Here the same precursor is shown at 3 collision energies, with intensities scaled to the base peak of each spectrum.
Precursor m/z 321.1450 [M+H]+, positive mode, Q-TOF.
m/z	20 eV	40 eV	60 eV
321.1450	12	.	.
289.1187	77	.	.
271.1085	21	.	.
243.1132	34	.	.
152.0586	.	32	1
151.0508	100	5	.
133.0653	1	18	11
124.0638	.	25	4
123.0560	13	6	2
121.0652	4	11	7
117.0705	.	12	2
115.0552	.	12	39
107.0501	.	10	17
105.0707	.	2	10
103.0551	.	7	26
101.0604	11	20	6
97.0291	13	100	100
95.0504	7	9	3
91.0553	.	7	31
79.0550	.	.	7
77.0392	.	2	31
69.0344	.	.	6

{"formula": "C16H20N2O5", "smiles": "COC1(c2nnc(COc3ccc(CCO)cc3)o2)CCOC1"}
